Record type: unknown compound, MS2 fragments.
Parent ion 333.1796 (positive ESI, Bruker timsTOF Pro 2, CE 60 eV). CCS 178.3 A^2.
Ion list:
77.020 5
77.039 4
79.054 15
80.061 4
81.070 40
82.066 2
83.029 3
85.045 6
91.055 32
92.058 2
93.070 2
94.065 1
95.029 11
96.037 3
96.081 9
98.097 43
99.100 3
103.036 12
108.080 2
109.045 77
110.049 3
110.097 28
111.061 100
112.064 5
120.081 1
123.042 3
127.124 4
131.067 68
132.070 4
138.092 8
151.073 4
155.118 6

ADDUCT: [M+H]+
FORMULA: C16H23F3N2O2
GROUPS: amide, lactam, piperazine, trifluoromethyl
SMILES: O=C1CN(C(=O)C2CCCC(C(F)(F)F)C2)C2CCCCC2N1
NAME: 4-[3-(trifluoromethyl)cyclohexanecarbonyl]-decahydroquinoxalin-2-one
